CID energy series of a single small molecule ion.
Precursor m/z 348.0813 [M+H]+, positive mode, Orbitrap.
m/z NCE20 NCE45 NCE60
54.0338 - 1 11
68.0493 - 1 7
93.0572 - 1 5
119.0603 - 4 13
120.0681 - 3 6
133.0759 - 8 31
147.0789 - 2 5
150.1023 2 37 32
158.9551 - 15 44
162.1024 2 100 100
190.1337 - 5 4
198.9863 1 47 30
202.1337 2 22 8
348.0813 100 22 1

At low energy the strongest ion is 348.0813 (C15H19BrN5+), but at high energy 162.1024 (C9H12N3+) outgrows it.
{"formula": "C15H18BrN5", "smiles": "Cc1cc(N2CC(Cn3cc(Br)cn3)C2)nc(C2CC2)n1", "name": "4-{3-[(4-bromo-1H-pyrazol-1-yl)methyl]azetidin-1-yl}-2-cyclopropyl-6-methylpyrimidine"}
